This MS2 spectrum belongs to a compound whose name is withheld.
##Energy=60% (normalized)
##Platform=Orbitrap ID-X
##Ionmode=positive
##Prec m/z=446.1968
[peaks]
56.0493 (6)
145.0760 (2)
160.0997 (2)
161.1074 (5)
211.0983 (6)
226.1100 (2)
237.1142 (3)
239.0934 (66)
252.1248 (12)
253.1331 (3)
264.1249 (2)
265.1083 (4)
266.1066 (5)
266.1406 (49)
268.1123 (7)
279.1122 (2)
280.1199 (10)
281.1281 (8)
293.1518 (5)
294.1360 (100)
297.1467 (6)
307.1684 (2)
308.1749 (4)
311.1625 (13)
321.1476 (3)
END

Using [M+H]+, the arithmetic 446.1968 - 1.0073 gives 445.1895 Da for M.
Accurate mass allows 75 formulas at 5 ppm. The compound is C20H27N7O3S (-0.2 ppm, 11 rings plus double bonds).
Explaining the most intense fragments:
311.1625 C16H19N6O+, loss of C4H9NO2S
294.1360 C16H16N5O+, loss of C4H12N2O2S
280.1199 C15H14N5O+, loss of C5H14N2O2S
266.1406 C15H16N5+, loss of C5H12N2O3S
252.1248 C14H14N5+, loss of C6H14N2O3S
239.0934 C13H11N4O+, loss of C7H17N3O2S
56.0493 C3H6N+, loss of C17H22N6O3S
These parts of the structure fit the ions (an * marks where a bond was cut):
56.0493 *NC1CC1
Structure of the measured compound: Cerdulatinib, C20H27N7O3S, CCS(=O)(=O)N1CCN(c2ccc(Nc3ncc(C(N)=O)c(NC4CC4)n3)cc2)CC1.
To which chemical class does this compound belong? Diazinanes / Piperazines
